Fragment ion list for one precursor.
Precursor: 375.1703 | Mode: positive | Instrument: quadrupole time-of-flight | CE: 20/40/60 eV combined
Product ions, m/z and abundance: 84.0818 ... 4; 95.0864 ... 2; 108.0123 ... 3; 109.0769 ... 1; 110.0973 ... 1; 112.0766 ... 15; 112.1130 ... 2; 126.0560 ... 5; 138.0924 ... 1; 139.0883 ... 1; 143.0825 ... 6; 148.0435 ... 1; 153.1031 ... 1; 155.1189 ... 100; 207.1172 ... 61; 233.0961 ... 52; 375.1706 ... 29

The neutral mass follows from [M+H]+ as 375.1703 - 1.0073 = 374.1630 Da.
Taking C15H26N4O5S from the 92 candidates at 10 ppm (+1.7 ppm error, RDBE 5).
Peak-by-peak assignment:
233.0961 C9H17N2O3S+, loss of C6H10N2O2
207.1172 C8H19N2O2S+, loss of C7H8N2O3
155.1189 C8H15N2O+, loss of C7H12N2O4S
143.0825 C6H11N2O2+, loss of C9H16N2O3S
112.0766 C6H10NO+, loss of C9H17N3O4S
Structural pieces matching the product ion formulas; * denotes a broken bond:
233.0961 *C(=O)N1CCCCC1CCNS(C)(=O)=O
207.1172 *N1CCCCC1CCNS(C)(=O)=O
143.0825 *NCCN1C(=O)CCC1=O
112.0766 *C(=O)N1CCCCC1*
The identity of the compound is CS(=O)(=O)NCCC1CCCCN1C(=O)NCCN1C(=O)CCC1=O, formula C15H26N4O5S.
